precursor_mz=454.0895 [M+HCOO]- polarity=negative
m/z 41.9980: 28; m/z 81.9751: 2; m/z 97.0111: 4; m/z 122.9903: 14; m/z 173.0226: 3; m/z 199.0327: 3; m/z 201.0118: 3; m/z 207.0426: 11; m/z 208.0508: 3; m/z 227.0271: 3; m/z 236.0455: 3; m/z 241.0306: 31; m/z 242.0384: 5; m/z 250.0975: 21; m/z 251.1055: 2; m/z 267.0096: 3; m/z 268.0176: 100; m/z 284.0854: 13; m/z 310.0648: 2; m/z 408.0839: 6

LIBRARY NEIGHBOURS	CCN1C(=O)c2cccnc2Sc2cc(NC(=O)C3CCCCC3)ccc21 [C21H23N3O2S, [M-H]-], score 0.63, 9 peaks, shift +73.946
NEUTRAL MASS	409.0919
CANDIDATE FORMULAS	C11H23ClF2N5O3PS (-0.7 ppm), C21H19N3O2S2 (-1.4 ppm), C23H20ClNO2S (+2.4 ppm), C15H15F4N3O6 (+3.9 ppm); 98 CHNOPSFCl formulas within 5 ppm
FORMULA	C21H19N3O2S2
FRAGMENTS	408.0839 C21H18N3O2S2-; 284.0854 C15H14N3OS-; 268.0176 C13H6N3O2S-; 250.0975 C15H12N3O-; 41.9980 CNO-
SMILES	c1c(NC(=O)Cc2ccsc2)ccc2c1Sc1ncccc1C(=O)N2C(C)C
INSTRUMENT	Orbitrap ID-X
COLLISION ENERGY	NCE 60%
